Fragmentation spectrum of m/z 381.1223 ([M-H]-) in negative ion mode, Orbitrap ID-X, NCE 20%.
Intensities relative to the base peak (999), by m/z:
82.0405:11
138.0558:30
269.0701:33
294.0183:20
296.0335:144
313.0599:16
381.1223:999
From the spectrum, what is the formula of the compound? C19H19ClN6O
Q: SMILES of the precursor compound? CC(CN(C)C)Oc1nc(Nc2cc3cccc(Cl)c3cn2)cnc1C#N
